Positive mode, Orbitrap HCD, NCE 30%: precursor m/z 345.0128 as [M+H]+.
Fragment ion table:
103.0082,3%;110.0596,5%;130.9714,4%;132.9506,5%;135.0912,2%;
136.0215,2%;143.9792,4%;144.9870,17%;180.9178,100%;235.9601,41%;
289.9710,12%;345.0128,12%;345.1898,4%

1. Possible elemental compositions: C13H13ClN2O3S2 (-0.3 ppm), C8H5ClF4N6O3 (+2.2 ppm), C14H6ClFN6S (+2.3 ppm), C16H6F2N2O3S (-3.5 ppm); 73 CHNOPSFCl formulas within 5 ppm
2. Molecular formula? C13H13ClN2O3S2
3. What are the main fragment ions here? 235.9601 C7H7ClNO2S2+, 180.9178 C4H2ClO2S2+, 110.0596 C6H8NO+
4. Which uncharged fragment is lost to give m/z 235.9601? C6H7NO
5. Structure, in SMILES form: Cc1cc(OC2CN(S(=O)(=O)c3ccc(Cl)s3)C2)ccn1
6. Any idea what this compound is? 4-({1-[(5-chlorothiophen-2-yl)sulfonyl]azetidin-3-yl}oxy)-2-methylpyridine
